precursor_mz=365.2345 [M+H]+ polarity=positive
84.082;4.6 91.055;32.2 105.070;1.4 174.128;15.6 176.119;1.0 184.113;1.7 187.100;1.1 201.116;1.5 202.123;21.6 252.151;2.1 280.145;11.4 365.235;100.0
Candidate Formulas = C14H30ClFN8 (+1.7 ppm), C22H28N4O (+2.5 ppm), C22H36S2 (+3.8 ppm), C16H33ClN4O3 (+8.5 ppm), C16H33FN4O2S (-9.9 ppm); 29 CHNOPSFCl formulas within 10 ppm
Formula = C22H28N4O
Smiles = O=C(c1ccc(CNc2ncnc3c2CCCCC3)cc1)N1CCCCC1
Instrument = Bruker timsTOF Pro 2
Collision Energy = 20/40/60 eV combined
Ccs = 205.1
